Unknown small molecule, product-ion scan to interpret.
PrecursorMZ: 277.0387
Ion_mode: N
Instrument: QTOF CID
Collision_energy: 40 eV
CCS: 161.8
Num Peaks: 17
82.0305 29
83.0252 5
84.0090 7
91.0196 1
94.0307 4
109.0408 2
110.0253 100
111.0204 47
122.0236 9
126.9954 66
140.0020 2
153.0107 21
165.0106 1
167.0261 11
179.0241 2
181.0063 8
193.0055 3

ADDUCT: [M-H]-
FORMULA: C13H11ClN2O3
SMILES: O=C(Nc1cnoc1)C1COc2ccc(Cl)cc2C1
